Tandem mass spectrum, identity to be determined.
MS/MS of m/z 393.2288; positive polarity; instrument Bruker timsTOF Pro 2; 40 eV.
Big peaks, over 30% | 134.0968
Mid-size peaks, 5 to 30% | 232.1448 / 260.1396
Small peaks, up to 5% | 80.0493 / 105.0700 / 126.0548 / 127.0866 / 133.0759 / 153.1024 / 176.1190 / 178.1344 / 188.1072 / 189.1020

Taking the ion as [M+H]+, the neutral mass is 393.2288 - 1.0073 = 392.2215 Da.
Of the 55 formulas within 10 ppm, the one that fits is C23H28N4O2 (+0.8 ppm, RDBE 12).
Interpretation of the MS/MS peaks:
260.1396 C14H18N3O2+, loss of C9H11N
232.1448 C13H18N3O+, loss of C10H11NO
178.1344 C10H16N3+, loss of C13H13NO2
176.1190 C10H14N3+, loss of C13H15NO2
134.0968 C9H12N+, loss of C14H17N3O2
Correct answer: Cc1cccc(N2CC(C(=O)N3CCN(Cc4ccncc4)CC3)CC2=O)c1C with formula C23H28N4O2
